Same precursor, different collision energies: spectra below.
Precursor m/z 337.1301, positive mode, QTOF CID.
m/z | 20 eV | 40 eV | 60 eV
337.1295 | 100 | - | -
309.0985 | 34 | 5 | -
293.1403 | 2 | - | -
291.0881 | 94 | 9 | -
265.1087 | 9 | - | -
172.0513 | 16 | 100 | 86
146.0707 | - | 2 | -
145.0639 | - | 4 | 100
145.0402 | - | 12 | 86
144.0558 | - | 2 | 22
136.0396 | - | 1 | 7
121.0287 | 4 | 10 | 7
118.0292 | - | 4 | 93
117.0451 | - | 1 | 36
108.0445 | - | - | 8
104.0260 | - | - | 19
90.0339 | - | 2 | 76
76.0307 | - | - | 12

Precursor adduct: [M+H]+
Provide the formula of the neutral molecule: C18H16N4O3
Inferred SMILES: CCOC(=O)c1ccc(NC(=O)c2ccc(-n3cncn3)cc2)cc1
